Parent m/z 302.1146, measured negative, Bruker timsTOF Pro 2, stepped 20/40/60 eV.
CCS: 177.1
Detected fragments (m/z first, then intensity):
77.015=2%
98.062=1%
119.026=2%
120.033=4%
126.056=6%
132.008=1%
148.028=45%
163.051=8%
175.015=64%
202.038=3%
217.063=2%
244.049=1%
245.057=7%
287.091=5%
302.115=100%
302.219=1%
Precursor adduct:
[M-H]-
Formulas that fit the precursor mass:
C15H17N3O4 (-0.1 ppm), C11H21F3NO3P (+2.5 ppm), C14H22ClNO4 (-6.1 ppm), C7H22ClN7O2S (-8.4 ppm), C11H23ClFNO5 (-9.9 ppm); 36 CHNOPSFCl formulas within 10 ppm
Formula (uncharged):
C15H17N3O4
Formula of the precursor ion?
C15H16N3O4-
MS2 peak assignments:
287.091 C14H13N3O4-; 245.057 C12H9N2O4-; 175.015 C8H3N2O3-; 163.051 C8H7N2O2-; 148.028 C7H4N2O2-; 126.056 C6H8NO2-; 120.033 C6H4N2O-
Compound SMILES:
CCN1CC(C(=O)Nc2ccc3c(c2)oc(=O)n3C)CC1=O
